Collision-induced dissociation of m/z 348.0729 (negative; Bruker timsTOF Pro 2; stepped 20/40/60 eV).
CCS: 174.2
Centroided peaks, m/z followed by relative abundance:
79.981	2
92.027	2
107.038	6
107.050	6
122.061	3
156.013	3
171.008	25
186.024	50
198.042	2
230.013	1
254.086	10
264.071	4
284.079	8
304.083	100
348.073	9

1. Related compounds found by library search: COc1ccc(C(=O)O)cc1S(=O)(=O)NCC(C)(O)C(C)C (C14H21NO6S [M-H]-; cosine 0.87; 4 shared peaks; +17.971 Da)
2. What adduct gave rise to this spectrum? [M-H]-
3. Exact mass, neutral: 349.0796
4. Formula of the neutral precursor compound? C14H17F2NO5S
5. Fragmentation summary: 304.083 C13H16F2NO3S-; 254.086 C12H16NO3S-; 186.024 C7H8NO3S-; 107.050 C7H7O-
6. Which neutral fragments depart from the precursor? CO2 (carbon dioxide) to 304.083
7. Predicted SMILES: COc1cc(S(=O)(=O)NCC2C(C)(C)C2(F)F)ccc1C(=O)O
